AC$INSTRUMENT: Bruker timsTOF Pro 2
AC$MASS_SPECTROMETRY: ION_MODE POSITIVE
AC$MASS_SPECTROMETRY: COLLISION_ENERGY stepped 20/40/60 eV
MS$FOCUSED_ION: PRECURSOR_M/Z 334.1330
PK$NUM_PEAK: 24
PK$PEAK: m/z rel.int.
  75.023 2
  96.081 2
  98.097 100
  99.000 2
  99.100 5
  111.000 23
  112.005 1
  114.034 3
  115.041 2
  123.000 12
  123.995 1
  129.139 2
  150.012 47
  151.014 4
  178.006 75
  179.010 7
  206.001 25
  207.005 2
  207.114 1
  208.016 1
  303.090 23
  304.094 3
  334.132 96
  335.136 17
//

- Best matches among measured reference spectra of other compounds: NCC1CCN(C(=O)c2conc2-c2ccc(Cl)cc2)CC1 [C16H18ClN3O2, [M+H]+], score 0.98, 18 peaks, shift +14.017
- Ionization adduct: [M+H]+
- Suggest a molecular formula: C17H20ClN3O2
- Exercise: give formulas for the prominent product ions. 178.006 C9H5ClNO+; 150.012 C8H5ClN+; 98.097 C6H12N+
- Fragment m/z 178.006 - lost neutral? C8H16N2O
- Which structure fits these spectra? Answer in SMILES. CNCC1CCN(C(=O)c2conc2-c2ccc(Cl)cc2)CC1
